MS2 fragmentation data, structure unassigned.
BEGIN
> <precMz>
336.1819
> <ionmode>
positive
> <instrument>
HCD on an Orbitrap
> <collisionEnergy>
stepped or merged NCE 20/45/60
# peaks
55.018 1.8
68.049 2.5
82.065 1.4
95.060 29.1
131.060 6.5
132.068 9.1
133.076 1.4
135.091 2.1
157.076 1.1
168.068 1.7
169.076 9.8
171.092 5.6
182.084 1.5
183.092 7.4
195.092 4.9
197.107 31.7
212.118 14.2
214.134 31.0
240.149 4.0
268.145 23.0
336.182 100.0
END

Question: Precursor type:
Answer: [M+H]+
Question: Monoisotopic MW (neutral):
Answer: 335.1746
Question: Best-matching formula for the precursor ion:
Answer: C19H22N5O+
Question: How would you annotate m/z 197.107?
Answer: C13H13N2+
Question: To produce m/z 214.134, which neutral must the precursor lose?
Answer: C6H6N2O
Question: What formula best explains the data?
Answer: C19H21N5O
Question: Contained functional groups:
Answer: amide, pyridine, piperidine, pyrazole
Question: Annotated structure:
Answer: CC(C(=O)N1CCC(c2ccc3cccnc3n2)CC1)n1cccn1
